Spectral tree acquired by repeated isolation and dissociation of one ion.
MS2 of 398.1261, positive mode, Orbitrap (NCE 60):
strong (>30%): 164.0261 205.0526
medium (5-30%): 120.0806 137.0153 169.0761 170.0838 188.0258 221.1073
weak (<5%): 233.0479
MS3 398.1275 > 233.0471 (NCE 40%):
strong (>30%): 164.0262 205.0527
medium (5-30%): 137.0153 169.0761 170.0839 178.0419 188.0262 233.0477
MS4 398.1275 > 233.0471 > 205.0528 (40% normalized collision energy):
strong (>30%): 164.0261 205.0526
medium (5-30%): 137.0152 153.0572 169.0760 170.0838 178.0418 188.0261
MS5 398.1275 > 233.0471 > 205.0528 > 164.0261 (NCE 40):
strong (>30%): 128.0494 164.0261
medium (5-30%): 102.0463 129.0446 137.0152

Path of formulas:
C21H21ClN3O3+ -(C9H11NO2)-> C12H10ClN2O+ -(CO)-> C11H10ClN2+ -(C2H3N)-> C9H7ClN+
Which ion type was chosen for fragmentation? [M+H]+
Deduce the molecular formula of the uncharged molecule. C21H20ClN3O3
Proposed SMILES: Cc1[nH]nc(-c2ccc(Cl)cc2)c1CC(=O)NC(Cc1ccccc1)C(=O)O
